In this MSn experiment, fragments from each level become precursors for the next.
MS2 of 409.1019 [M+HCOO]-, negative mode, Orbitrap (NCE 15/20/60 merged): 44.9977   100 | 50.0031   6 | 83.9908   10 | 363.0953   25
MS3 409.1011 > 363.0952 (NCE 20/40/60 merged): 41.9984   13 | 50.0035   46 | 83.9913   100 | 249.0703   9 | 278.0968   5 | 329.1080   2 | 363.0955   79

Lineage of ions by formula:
C17H21N4O4S2- -(CH2O2)-> C16H19N4O2S2-
Which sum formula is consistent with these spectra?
C16H20N4O2S2
Structure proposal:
O=C(NCc1nccs1)C1CCC(C(=O)NCc2nccs2)CC1
